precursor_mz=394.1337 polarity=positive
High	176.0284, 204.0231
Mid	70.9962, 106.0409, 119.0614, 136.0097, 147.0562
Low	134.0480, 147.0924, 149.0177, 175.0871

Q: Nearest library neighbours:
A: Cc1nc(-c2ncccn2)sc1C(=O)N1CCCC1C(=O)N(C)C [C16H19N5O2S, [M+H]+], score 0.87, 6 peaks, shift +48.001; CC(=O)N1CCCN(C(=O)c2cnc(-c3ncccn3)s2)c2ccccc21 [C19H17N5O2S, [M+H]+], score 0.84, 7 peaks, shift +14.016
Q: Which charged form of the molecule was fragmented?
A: [M+H]+
Q: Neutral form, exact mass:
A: 393.1259
Q: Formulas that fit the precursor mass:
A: C20H25ClNO3P (+0.9 ppm), C11H21FN9O2PS (+0.9 ppm), C20H19N5O2S (+1.2 ppm), C11H18F2N9O3P (+6.6 ppm), C19H24Cl2F3N (+6.7 ppm); 137 CHNOPSFCl formulas within 10 ppm
Q: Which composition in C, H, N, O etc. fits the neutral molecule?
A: C20H19N5O2S
Q: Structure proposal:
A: CC(=O)N1CCCN(C(=O)c2sc(-c3ncccn3)nc2C)c2ccccc21
Q: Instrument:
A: Bruker timsTOF Pro 2
Q: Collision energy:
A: 60 eV
Q: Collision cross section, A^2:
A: 186.0
